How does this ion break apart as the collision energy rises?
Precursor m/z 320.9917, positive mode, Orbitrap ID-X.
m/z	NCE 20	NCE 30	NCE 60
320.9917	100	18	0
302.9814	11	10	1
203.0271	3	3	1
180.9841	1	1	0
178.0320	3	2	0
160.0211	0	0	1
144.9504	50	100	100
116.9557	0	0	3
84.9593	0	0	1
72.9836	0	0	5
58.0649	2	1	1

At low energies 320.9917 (C14H10ClN2OS2+) dominates the spectrum; 144.9504 (C5H2ClOS+) does so at high energies.
1. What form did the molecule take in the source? [M+H]+
2. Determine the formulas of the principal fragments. 302.9814 C14H8ClN2S2+, 144.9504 C5H2ClOS+
3. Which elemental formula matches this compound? C14H9ClN2OS2
4. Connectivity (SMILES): O=C(Nc1nc(-c2ccccc2)cs1)c1ccc(Cl)s1
5. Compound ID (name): 5-chloro-N-(4-phenyl-1,3-thiazol-2-yl)thiophene-2-carboxamide
